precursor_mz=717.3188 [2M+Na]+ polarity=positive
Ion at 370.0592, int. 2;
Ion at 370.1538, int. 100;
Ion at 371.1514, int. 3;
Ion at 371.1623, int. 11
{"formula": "C18H22FN3O3", "fragments": "370.1538 C18H22FN3NaO3+", "instrument": "Bruker timsTOF Pro 2", "collision_energy": "60 eV", "ccs": "266.5"}
